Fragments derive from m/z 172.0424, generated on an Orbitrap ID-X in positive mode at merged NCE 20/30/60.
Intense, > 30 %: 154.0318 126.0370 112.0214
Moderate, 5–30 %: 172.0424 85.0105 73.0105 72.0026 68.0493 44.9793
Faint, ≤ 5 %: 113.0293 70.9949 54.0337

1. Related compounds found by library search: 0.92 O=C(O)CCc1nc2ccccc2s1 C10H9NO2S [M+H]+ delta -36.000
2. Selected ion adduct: [M+H]+
3. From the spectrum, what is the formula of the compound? C7H9NO2S
4. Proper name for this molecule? 3-(4-methyl-1,3-thiazol-2-yl)propanoic acid
5. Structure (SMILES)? C(=O)(O)CCc1nc(C)cs1
